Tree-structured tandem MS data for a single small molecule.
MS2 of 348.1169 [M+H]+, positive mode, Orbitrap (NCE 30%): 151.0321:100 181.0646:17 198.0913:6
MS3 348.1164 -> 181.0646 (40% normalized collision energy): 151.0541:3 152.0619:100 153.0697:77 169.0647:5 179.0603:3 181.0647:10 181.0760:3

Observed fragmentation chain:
C20H18N3OS+ -(C7H9N3S)-> C13H9O+
formula: C20H17N3OS
smiles: c1cnc(NC(=S)NC(=O)c2ccc(-c3ccccc3)cc2)cc1C
name: N-[(4-methylpyridin-2-yl)carbamothioyl]biphenyl-4-carboxamide
